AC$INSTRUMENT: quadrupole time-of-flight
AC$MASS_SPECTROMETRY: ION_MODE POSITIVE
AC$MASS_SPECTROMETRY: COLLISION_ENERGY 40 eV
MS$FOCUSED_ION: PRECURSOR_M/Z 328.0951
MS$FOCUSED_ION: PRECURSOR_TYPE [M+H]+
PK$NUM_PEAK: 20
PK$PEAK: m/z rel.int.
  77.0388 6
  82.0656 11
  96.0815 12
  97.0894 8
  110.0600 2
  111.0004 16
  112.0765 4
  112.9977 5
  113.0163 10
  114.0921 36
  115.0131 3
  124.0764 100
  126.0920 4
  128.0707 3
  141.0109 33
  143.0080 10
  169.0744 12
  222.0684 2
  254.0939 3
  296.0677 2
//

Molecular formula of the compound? C15H18ClNO5
Resolved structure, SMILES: c1(Cl)cccc(OCC(=O)N2CCCC2(COC)C(=O)O)c1
